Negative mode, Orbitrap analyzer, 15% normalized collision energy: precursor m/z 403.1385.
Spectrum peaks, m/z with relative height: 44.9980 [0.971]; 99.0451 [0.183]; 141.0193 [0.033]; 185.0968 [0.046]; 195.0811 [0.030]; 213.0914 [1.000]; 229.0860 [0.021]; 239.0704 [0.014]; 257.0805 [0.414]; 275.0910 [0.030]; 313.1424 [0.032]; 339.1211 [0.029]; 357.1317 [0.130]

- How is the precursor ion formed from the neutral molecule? [M+HCOO]-
- Which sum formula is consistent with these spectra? C20H22O6
- Name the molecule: Deoxypumilin
- Assigned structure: C=C1C(=O)OC2C3C(C)=CC(=O)C3=C(C)C(OC(=O)C(C)=CC)C(O)C12
- Source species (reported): Blainvillea acmella
